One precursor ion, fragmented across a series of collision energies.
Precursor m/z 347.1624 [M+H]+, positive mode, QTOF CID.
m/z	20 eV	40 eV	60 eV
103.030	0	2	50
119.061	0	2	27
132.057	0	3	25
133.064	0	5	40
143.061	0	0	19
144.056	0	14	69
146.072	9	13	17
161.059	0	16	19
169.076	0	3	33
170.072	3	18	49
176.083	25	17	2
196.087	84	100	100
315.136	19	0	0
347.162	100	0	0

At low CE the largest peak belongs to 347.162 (C19H19N6O+); by high CE, 196.087 (C12H10N3+) is largest.
Which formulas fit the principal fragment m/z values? 315.136 C18H15N6+; 196.087 C12H10N3+; 176.083 C9H10N3O+; 170.072 C10H8N3+; 169.076 C11H9N2+; 146.072 C8H8N3+; 144.056 C8H6N3+; 143.061 C9H7N2+
Composition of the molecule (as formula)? C19H18N6O
Inferred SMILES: c1cnc(N2CC(OC)CC2c2nc(-c3cccnc3)c[nH]2)c(C#N)c1
